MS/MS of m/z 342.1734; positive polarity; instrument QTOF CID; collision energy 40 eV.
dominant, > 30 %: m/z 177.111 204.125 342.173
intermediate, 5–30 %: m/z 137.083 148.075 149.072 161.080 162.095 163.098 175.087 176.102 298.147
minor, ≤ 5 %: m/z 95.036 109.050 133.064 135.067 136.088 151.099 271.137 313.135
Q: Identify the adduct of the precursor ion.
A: [M+H]+
Q: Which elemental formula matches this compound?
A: C18H20FN5O
Q: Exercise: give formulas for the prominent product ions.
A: 298.147 C16H17FN5+; 204.125 C10H14N5+; 148.075 C9H10NO+
Q: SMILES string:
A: CCCc1cc(N2CCOC(c3ccccc3F)C2)n2ncnc2n1
